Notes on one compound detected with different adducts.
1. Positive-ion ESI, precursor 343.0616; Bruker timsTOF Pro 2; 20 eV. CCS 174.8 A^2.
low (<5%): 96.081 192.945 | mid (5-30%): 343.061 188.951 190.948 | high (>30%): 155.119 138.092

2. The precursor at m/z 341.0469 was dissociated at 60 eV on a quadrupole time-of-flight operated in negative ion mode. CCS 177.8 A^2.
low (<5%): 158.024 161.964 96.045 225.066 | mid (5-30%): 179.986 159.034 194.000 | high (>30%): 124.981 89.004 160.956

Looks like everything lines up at 342.0543 from 343.0616 as [M+H]+; 342.0542 from 341.0469 as [M-H]- neutral.
Formula	C15H16Cl2N2O3
Fragments	from the [M-H]- precursor, 194.000 C9H5ClNO2-, 179.986 C8H3ClNO2-, 160.956 C6H3Cl2O-, 124.981 C6H2ClO-, 89.004 C6HO-
Smiles	Cc1noc(C)c1CC(C)NC(=O)c1c(O)cc(Cl)cc1Cl
